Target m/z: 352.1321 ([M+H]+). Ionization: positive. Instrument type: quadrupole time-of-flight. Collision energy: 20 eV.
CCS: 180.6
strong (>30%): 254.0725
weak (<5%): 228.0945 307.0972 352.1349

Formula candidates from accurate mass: C15H23ClFNO5 (-0.2 ppm), C17H14FN7O (+1.2 ppm), C8H20ClF2N7O4 (+4.2 ppm), C12H14F5N7 (+5.0 ppm), C15H26ClNO4S (-6.5 ppm); 73 CHNOPSFCl formulas within 10 ppm. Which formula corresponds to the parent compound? C17H14FN7O. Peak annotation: 254.0725 C14H9FN3O+. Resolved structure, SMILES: O=C(NCc1c[nH]nn1)c1cnn(-c2ccccc2F)c1-n1cccc1. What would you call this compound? 1-(2-fluorophenyl)-5-(1H-pyrrol-1-yl)-N-[(1H-1,2,3-triazol-4-yl)methyl]-1H-pyrazole-4-carboxamide.
